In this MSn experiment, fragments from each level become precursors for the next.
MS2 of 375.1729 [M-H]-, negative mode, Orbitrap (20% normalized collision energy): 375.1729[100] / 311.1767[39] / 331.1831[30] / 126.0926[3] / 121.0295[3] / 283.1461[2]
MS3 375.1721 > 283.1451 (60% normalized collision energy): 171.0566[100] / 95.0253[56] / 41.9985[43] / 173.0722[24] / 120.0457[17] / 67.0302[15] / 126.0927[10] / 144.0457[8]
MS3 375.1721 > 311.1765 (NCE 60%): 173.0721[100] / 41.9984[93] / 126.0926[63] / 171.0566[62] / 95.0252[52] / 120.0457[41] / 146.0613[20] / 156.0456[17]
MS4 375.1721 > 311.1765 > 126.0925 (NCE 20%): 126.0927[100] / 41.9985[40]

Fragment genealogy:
C20H24FN2O4- -(C3H5FO2)-> C17H19N2O2-
C20H24FN2O4- -(CHFO2)-> C19H23N2O2- -(C12H11NO)-> C7H12NO-
From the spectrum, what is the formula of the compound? C20H25FN2O4. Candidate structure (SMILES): O=C(O)c1ccc(C(=O)N2CCC(NC(=O)C3CCCCC3)CC2)c(F)c1.
